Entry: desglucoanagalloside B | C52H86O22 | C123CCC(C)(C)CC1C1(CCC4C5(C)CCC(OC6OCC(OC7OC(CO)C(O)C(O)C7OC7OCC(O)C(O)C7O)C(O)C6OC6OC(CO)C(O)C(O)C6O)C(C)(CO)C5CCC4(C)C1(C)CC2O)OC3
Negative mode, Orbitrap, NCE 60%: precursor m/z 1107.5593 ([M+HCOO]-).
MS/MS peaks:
71.0135: 100 C3H3O2- | 101.0241: 66 C4H5O3- | 85.0291: 61 C4H5O2- | 113.0241: 47 C5H5O3- | 89.0241: 33 C3H5O3- | 59.0135: 29 C2H3O2- | 73.0291: 23 C3H5O2- | 131.0347: 20 C5H7O4- | 83.0134: 18 C4H3O2-
